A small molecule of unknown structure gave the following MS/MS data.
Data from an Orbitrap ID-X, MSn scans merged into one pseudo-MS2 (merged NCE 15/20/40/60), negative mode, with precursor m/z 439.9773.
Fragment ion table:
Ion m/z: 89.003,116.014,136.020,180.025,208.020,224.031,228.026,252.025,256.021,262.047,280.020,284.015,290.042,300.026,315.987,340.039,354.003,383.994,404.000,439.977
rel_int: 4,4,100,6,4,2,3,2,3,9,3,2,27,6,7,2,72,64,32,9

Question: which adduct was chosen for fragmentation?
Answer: [M+Cl]-
Question: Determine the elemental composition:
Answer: C16H8F5NO4S
Question: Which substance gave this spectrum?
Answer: HIF-2alpha-IN-1
Question: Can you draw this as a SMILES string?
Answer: N#Cc1cc(F)cc(Oc2ccc3c(c2C(F)F)C(O)C(F)(F)S3(=O)=O)c1
